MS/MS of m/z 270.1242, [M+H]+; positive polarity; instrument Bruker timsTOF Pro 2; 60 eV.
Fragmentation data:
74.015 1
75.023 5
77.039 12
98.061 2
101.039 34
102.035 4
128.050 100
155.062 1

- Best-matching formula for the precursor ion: C15H16N3O2+
- Determine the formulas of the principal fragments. 128.050 C9H6N+, 77.039 C6H5+
- If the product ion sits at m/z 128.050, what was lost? C6H10N2O2
- Diagnostic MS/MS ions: 77.039 = phenyl
- MolecularFormula: C15H15N3O2
- Connectivity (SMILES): CN1CCC(NC(=O)c2nccc3ccccc23)C1=O
- Which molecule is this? N-(1-methyl-2-oxopyrrolidin-3-yl)isoquinoline-1-carboxamide
